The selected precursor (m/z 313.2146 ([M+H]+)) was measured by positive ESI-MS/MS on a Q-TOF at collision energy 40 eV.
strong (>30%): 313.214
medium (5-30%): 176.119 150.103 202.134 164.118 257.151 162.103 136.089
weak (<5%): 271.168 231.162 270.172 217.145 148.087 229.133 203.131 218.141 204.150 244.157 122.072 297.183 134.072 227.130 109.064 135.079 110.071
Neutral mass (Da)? 312.2062. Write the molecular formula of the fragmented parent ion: C17H25N6+. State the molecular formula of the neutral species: C17H24N6. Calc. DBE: 9. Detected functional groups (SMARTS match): piperidine; pyrimidine. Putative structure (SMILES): CC(C)c1nccc(N2CCC(c3nncn3C3CC3)CC2)n1.
